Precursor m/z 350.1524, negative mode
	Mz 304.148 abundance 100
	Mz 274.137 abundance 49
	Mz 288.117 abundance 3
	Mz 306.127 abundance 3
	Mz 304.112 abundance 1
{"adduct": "[M+HCOO]-", "neutral_mass": "305.1540", "formula": "C16H20FN3O2", "smiles": "CC(C)c1cc(C(=O)NC(CO)c2ccc(F)cc2)n(C)n1", "instrument": "Orbitrap ID-X", "collision_energy": "20% (normalized)"}
